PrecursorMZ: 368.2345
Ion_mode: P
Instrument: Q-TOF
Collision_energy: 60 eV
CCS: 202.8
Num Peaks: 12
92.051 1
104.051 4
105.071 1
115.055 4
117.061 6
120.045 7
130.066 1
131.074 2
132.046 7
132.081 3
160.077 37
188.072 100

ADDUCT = [M+H]+
FORMULA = C22H29N3O2
GROUPS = amide, lactam, tertiary amine, benzene ring, piperidine
SMILES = O=C(c1ccc(N2CCCC2=O)cc1)N1CCC2C(CCCN2C2CC2)C1
